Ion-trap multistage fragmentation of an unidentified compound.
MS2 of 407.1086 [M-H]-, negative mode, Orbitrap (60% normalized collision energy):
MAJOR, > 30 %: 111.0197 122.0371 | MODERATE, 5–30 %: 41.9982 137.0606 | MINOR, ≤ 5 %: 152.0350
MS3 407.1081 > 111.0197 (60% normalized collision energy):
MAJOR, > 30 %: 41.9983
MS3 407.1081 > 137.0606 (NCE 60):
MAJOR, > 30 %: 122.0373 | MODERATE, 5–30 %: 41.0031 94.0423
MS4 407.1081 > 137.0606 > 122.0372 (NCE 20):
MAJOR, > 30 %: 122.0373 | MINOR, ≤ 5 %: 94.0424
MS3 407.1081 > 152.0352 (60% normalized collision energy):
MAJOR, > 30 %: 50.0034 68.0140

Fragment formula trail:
C18H19N2O9- -(C14H16O7)-> C4H3N2O2-
C18H19N2O9- -(C10H10N2O7)-> C8H9O2- -(CH3)-> C7H6O2-
C18H19N2O9- -(C11H13NO6)-> C7H6NO3-
Deduce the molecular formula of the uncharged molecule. C18H20N2O9
Which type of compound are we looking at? Pyrimidine nucleosides
Write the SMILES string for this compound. COc1cc(O)cc(C)c1C(=O)OC1C(O)C(CO)OC1n1ccc(=O)[nH]c1=O
What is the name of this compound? Kipukasin H
